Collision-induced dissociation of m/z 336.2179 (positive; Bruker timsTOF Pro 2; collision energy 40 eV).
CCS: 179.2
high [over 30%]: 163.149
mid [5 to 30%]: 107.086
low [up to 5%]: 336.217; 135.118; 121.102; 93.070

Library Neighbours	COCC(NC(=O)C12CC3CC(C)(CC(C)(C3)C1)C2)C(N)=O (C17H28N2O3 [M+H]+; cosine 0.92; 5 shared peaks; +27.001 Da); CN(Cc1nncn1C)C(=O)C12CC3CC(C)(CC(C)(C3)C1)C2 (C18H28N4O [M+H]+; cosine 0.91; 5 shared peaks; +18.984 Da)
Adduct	[M+H]+
Formula	C19H29NO4
Precursor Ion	C19H30NO4+
Smiles	CC12CC3CC(C)(C1)CC(C(=O)N1CCC(O)(C(=O)O)CC1)(C3)C2
